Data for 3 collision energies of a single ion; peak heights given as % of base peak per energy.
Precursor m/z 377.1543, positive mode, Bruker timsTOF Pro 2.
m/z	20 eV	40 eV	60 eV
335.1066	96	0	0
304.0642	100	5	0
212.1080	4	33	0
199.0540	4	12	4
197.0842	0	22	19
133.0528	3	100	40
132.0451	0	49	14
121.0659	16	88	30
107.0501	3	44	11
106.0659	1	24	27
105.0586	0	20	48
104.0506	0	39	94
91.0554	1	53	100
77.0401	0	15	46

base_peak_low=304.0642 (C15H14NO4S+); base_peak_high=91.0554 (C7H7+)
Precursor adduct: [M+H]+. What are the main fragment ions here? 335.1066 C16H19N2O4S+; 304.0642 C15H14NO4S+; 212.1080 C14H14NO+; 133.0528 C8H7NO+; 132.0451 C8H6NO+; 121.0659 C8H9O+; 107.0501 C7H7O+; 106.0659 C7H8N+. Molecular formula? C19H24N2O4S. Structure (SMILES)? Cc1ccccc1OCC(=O)Nc1ccc(S(=O)(=O)N(C)C(C)C)cc1.
